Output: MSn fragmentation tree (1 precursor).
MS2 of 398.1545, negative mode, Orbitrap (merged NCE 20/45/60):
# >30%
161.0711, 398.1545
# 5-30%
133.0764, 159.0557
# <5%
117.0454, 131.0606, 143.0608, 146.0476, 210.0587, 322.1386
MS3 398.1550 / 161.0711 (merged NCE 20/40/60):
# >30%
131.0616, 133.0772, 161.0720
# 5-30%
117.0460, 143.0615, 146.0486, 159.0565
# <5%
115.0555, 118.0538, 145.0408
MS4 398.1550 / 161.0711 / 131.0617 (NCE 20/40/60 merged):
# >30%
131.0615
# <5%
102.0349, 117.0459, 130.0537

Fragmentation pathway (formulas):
C21H24N3O3S-, minus C12H15NO2S gives C9H9N2O-, minus CH2O gives C8H7N2-
What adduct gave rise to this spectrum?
[M-H]-
Molecular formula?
C21H25N3O3S
Translate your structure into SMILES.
Cc1nn(CCNS(=O)(=O)c2ccc3c(c2)CCCC3)c(C)c1-c1ccco1
